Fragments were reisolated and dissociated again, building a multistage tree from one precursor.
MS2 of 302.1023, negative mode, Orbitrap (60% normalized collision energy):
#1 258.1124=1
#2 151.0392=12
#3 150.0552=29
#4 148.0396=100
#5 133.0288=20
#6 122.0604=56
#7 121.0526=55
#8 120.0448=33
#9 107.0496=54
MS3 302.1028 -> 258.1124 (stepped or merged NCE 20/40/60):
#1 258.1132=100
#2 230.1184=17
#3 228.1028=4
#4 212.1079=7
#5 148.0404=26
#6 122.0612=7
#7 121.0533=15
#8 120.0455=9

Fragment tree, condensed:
C16H16NO5- -(CO2)-> C15H16NO3-
Adduct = [M-H]-
Formula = C16H17NO5
Smiles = Cc1cc2c(cc1NC(=O)C1CC=CCC1C(=O)O)OCO2
Name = 6-[(6-methyl-1,3-benzodioxol-5-yl)carbamoyl]cyclohex-3-ene-1-carboxylic acid
